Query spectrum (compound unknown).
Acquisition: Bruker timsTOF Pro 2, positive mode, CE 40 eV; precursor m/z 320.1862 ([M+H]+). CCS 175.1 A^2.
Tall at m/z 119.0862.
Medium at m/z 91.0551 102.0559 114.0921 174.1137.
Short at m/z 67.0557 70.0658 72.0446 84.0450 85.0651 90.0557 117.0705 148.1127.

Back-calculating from [M+H]+, 320.1862 - 1.0073 yields a neutral mass of 319.1789 Da.
20 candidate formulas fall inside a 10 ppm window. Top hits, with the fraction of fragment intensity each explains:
C18H25NO4 +1.8 ppm, 99%
C12H26N5O3P +5.0 ppm, 98%
C11H22FN7O3 +6.6 ppm, 98%
C18H25NO4 was retained as the molecular formula: +1.8 ppm, RDBE 7, best fragment agreement.
Diagnostic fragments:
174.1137 C8H16NO3+, loss of C10H10O
119.0862 C9H11+, loss of C9H15NO4
114.0921 C6H12NO+, loss of C12H14O3
102.0559 C4H8NO2+, loss of C14H18O2
91.0551 C7H7+, loss of C11H19NO4; benzyl/tropylium
84.0450 C4H6NO+, loss of C14H20O3
Interpreted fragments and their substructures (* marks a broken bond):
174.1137 *N(CCC(=O)O)C1CCOCC1
119.0862 *Cc1cc(C)ccc1C
114.0921 *CN(*)C1CCOCC1
The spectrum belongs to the C18H25NO4 compound Cc1ccc(C)c(CC(=O)N(CCC(=O)O)C2CCOCC2)c1.
